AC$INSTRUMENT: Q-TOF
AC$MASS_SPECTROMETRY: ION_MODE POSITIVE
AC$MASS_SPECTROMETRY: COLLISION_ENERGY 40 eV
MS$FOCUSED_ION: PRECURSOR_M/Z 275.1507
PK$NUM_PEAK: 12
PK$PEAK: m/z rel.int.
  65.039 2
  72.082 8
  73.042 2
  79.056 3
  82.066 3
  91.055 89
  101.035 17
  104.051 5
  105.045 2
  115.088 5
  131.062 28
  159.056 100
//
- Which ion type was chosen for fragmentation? [M+H]+
- Neutral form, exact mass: 274.1430
- Possible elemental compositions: C14H18N4O2 (+1.6 ppm), C9H21F3N4S (-1.7 ppm), C11H22ClF3N2 (+3.9 ppm); 12 CHNOPSFCl formulas within 10 ppm
- Formula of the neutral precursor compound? C14H18N4O2
- What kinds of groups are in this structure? amide; benzene ring
- Annotation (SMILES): CCCN(CC(N)=O)c1nc(-c2ccc(C)cc2)no1
